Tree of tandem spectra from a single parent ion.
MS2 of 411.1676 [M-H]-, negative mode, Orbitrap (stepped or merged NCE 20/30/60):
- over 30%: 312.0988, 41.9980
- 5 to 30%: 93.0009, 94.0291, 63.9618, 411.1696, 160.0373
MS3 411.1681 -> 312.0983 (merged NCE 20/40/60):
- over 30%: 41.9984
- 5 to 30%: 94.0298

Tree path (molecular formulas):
C21H23N4O5- -(C5H9NO)-> C16H14N3O4-
1. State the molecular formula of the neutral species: C21H24N4O5
2. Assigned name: N-(BUTAN-2-YL)-2-{3-[3-(3,4-DIMETHOXYPHENYL)-1,2,4-OXADIAZOL-5-YL]-2-OXO-1,2-DIHYDROPYRIDIN-1-YL}ACETAMIDE
3. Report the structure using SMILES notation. n1c(-c2ccc(OC)c(OC)c2)noc1-c1cccn(CC(=O)NC(C)CC)c1=O
